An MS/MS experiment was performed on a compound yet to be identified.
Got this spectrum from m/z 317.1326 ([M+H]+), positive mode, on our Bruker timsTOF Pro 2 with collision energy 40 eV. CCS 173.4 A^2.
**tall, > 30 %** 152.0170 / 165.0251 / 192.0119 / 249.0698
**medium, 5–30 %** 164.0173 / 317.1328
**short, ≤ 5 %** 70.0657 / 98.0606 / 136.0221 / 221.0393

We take [M+H]+, so the intact neutral weighs 317.1326 - 1.0073 = 316.1253 Da.
How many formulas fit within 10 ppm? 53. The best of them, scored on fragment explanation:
C14H21FN2O3S -1.2 ppm, 58%
C8H22FN6O2PS +2.1 ppm, 61%
C17H20N2O2S +2.5 ppm, 100%
C12H21ClN6S +5.2 ppm, 67%
Fragment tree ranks C17H20N2O2S first (+2.5 ppm, RDBE 9).
Interpretation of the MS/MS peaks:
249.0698 C12H13N2O2S+, loss of C5H8
192.0119 C9H6NO2S+, loss of C8H15N
165.0251 C8H7NOS+, loss of C9H14NO
164.0173 C8H6NOS+, loss of C9H15NO
152.0170 C7H6NOS+, loss of C10H15NO
136.0221 C7H6NS+, loss of C10H15NO2
98.0606 C5H8NO+, loss of C12H13NOS
Likely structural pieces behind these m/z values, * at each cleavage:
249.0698 *N(C(=O)Cn1ccc(=O)c2sccc21)C1CC1
192.0119 *C(=O)Cn1ccc(=O)c2sccc21
165.0251 *Cn1ccc(=O)c2sccc21
164.0173 *Cn1ccc(=O)c2sccc21
We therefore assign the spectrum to CC(C1CC1)N(C(=O)Cn1ccc(=O)c2sccc21)C1CC1, a compound of formula C17H20N2O2S.
